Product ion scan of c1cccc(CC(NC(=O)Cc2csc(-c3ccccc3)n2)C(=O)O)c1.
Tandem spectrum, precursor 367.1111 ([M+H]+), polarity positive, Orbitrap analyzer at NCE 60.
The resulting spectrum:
strong (>30%): 174.0368 [C10H8NS+] 120.0803 [C8H10N+] 70.9946
medium (5-30%): 202.0317 [C11H8NOS+] 104.0490 103.0538 [C8H7+] 44.9792
weak (<5%): 147.0259
